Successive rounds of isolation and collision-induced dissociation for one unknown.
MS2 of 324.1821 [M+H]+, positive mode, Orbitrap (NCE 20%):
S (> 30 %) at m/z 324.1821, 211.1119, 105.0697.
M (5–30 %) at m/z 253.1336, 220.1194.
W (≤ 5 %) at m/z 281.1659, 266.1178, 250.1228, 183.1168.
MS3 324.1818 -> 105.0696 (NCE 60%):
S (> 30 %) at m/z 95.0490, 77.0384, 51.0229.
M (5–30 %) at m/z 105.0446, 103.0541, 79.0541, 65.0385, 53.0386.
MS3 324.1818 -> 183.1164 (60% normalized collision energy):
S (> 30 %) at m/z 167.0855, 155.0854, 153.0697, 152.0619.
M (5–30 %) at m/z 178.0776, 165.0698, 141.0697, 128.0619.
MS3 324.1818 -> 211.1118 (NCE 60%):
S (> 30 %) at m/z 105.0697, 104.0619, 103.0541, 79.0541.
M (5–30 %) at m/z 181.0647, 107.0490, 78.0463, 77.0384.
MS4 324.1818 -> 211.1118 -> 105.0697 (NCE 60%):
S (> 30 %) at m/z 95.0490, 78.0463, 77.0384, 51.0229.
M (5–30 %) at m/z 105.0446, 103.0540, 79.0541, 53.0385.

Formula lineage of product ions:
C18H22N5O+ -(C10H13N5O)-> C8H9+
C18H22N5O+ -(C4H7N5O)-> C14H15+
C18H22N5O+ -(C3H7N5)-> C15H15O+ -(C7H6O)-> C8H9+
Formula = C18H21N5O
Smiles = CCn1nnnc1NCc1cccc(OCc2ccc(C)cc2)c1
